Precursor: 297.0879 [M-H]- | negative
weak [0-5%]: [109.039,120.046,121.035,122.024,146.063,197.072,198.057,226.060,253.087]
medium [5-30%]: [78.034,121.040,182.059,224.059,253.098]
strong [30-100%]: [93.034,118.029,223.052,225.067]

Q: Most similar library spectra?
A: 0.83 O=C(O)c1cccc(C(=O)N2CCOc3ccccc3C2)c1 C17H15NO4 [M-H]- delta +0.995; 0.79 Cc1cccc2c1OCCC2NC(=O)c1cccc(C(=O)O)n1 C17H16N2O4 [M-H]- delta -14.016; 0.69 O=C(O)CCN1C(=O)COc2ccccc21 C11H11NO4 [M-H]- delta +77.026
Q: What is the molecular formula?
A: C16H14N2O4
Q: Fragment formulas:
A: 225.067 C13H9N2O2-, 118.029 C7H4NO-, 93.034 C6H5O-
Q: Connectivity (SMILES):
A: O=C(NC1CCOc2ccccc21)c1ccc(C(=O)O)nc1
Q: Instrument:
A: Bruker timsTOF Pro 2
Q: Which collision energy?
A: 40 eV
Q: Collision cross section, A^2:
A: 191.0
